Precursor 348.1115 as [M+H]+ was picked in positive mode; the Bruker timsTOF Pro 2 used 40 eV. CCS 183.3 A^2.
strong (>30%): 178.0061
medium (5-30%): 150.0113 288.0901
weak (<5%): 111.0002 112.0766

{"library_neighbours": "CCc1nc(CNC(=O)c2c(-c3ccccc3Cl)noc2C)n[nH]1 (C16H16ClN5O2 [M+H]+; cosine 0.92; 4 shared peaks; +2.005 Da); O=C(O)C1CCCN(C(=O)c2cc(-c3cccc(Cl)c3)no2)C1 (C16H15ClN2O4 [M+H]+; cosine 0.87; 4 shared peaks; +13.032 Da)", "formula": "C17H18ClN3O3", "precursor_ion": "C17H19ClN3O3+", "fragments": "288.0901 C15H15ClN3O+, 178.0061 C9H5ClNO+, 150.0113 C8H5ClN+, 111.0002 C6H4Cl+", "smiles": "Cc1onc(-c2cccc(Cl)c2)c1C(=O)NCC1CCCC(=O)N1"}
